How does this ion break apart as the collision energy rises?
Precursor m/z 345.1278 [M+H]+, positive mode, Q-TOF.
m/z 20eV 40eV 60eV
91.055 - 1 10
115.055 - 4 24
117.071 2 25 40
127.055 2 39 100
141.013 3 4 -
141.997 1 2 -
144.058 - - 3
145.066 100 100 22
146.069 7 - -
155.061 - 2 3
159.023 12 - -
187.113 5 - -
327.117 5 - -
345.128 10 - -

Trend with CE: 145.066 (C10H9O+) dominant early, 127.055 (C10H7+) dominant late.
{"formula": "C18H20N2O3S", "smiles": "CC(C)c1ccc(C2CC2C(=O)NCc2nc(C(=O)O)cs2)cc1"}
